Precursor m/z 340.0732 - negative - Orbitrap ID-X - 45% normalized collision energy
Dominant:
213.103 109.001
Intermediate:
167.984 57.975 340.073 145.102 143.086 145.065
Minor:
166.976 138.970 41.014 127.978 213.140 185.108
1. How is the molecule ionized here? [M-H]-
2. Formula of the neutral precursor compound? C15H14F3N3OS
3. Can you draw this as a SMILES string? Cc1cc(C)cc(C2(C(=O)Nc3nnc(C(F)(F)F)s3)CC2)c1
4. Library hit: 1-(3,5-dimethylphenyl)-N-[5-(trifluoromethyl)-1,3,4-thiadiazol-2-yl]cyclopropane-1-carboxamide
